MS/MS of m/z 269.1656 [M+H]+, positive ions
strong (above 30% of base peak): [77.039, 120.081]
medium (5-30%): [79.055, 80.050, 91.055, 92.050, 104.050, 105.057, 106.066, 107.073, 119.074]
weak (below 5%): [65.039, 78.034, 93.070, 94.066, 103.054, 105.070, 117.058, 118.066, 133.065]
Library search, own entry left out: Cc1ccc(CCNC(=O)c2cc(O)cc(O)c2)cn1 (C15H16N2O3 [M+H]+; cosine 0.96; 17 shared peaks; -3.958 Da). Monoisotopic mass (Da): 268.1576. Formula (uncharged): C17H20N2O. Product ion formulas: 120.081 C8H10N+; 92.050 C6H6N+; 77.039 C6H5+. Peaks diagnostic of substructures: 91.055 = benzyl/tropylium, 77.039 = phenyl. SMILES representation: CCc1ccc(C(=O)NCCc2ccc(C)nc2)cc1. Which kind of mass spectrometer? Bruker timsTOF Pro 2. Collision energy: 60 eV. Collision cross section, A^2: 168.5.
